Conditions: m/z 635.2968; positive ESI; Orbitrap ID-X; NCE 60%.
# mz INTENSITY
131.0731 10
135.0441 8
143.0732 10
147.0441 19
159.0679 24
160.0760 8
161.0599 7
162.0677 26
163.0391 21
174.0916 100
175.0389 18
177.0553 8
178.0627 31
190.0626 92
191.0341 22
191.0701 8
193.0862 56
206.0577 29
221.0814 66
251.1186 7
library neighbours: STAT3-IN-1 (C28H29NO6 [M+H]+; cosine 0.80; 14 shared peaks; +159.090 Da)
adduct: [M+H]+
formula: C35H42N2O9
precursor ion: C35H43N2O9+
fragments: 221.0814 C12H13O4+, 206.0577 C11H10O4+, 193.0862 C11H13O3+, 190.0626 C11H10O3+, 178.0627 C10H10O3+, 174.0916 C11H12NO+, 162.0677 C10H10O2+, 159.0679 C10H9NO+
diagnostic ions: 163.0391 = caffeoyl acylium; 147.0441 = coumaroyl acylium
rdbe: 16
class: Alkaloids and derivatives > Yohimbine alkaloids
np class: Alkaloids / Tryptophan alkaloids / Yohimbine-like alkaloids
groups: ester; methoxy; tertiary amine; benzene ring; indole; piperidine
name: rescinnamine
smiles: COC(=O)C1C2CC3c4[nH]c5cc(OC)ccc5c4CCN3CC2CC(OC(=O)C=Cc2cc(OC)c(OC)c(OC)c2)C1OC
main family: Apocynaceae
